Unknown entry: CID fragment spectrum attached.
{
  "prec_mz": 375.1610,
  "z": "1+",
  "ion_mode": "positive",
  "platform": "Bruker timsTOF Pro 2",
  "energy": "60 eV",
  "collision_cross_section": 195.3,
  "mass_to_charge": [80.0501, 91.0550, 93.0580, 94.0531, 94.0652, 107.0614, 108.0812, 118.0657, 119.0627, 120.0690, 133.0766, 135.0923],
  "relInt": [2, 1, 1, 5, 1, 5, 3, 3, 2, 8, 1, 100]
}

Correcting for [M+H]+, the parent compound comes out at 375.1610 - 1.0073 = 374.1537 Da.
Got 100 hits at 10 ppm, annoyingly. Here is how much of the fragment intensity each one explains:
C12H17F3N10O -0.4 ppm, 100%
C22H19FN4O -1.5 ppm, 100%
C14H21ClF2N8 -2.3 ppm, 100%
C17H22N6O2S +3.3 ppm, 100%
C24H23ClN2 -3.3 ppm, 100%
Fragment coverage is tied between C17H22N6O2S and C24H23ClN2; the assignment is C17H22N6O2S (+3.3 ppm, RDBE 10).
Main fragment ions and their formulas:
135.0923 C8H11N2+, loss of C9H12N4O2S
120.0690 C7H8N2+, loss of C10H15N4O2S
118.0657 C8H8N+, loss of C9H15N5O2S
107.0614 C6H7N2+, loss of C11H16N4O2S
94.0531 C5H6N2+, loss of C12H17N4O2S
Which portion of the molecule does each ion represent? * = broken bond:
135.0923 *Cc1cn2c(n1)CCCC2
120.0690 *c1cn2c(n1)CCCC2
Our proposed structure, Cc1nn(C)c2ncc(S(=O)(=O)N(C)Cc3cn4c(n3)CCCC4)cc12, matches the formula C17H22N6O2S.
